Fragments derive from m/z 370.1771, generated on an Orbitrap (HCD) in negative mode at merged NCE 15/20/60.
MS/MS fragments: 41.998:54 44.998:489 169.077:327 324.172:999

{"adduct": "[M+HCOO]-", "formula": "C19H23N3O2", "precursor_ion": "C20H24N3O4-", "smiles": "Cc1nc(-c2ccccc2)ncc1C(=O)NC1CCC(CO)CC1"}
